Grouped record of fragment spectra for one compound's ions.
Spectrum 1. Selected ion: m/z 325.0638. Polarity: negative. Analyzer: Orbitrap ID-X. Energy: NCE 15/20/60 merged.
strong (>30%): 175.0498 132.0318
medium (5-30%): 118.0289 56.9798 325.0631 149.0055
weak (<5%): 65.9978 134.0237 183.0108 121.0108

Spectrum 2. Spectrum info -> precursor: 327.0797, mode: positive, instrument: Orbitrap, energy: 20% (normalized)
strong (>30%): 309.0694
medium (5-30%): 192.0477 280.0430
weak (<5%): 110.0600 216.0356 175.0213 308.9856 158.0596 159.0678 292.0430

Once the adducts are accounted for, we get 326.0711 from 325.0638 as [M-H]-; 326.0724 from 327.0797 as [M+H]+.
Q: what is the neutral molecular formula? C17H14N2O3S
Assign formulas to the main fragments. from the [M-H]- precursor, 175.0498 C9H7N2O2-, 149.0055 C8H5OS-, 132.0318 C7H4N2O-, 118.0289 C7H4NO-
Structure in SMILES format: OC(CNc1nc2ccccc2o1)c1ccc(-c2ccco2)s1
